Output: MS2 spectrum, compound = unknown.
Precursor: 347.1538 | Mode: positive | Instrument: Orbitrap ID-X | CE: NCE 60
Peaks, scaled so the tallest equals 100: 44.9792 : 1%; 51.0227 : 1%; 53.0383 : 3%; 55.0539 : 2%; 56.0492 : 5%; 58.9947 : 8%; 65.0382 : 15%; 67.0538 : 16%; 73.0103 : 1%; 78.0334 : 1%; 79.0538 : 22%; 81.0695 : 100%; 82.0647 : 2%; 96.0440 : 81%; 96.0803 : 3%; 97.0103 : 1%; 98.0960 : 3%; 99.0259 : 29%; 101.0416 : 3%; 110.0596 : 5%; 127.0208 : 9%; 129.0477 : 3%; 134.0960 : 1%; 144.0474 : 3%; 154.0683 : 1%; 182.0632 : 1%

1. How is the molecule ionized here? [M+H]+
2. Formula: C17H22N4O2S
3. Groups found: amide, pyridine
4. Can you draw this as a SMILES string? n1nc(CCC)c(C(=O)NC2CCC(Oc3ccccn3)CC2)s1
